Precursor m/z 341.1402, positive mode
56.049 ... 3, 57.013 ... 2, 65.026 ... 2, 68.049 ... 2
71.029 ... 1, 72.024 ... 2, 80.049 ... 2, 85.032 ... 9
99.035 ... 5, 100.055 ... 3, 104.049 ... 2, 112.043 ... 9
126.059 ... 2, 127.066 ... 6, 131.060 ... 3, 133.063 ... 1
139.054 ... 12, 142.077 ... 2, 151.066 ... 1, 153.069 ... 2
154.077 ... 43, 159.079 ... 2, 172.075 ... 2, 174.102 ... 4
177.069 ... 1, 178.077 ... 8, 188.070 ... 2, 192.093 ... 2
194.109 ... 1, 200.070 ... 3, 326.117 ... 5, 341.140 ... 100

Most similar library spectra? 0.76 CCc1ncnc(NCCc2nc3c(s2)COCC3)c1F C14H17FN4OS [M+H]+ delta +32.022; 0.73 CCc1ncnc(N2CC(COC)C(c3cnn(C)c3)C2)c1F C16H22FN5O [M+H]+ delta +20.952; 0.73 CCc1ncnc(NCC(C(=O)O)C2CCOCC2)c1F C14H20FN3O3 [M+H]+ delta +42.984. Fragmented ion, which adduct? [M+H]+. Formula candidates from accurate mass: C18H17FN4O2 (-1.9 ppm), C20H21ClN2O (-3.9 ppm), C12H23Cl2FN6 (-4.7 ppm); 31 CHNOPSFCl formulas within 5 ppm. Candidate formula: C18H17FN4O2. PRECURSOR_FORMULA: C18H18FN4O2+. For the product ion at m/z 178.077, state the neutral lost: C9H9NO2. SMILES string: CCc1ncnc(N2CC3C(=O)N(c4ccccc4)C(=O)C3C2)c1F. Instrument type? Orbitrap ID-X, MSn scans merged into one pseudo-MS2. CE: stepped or merged NCE 20/40/60/75.
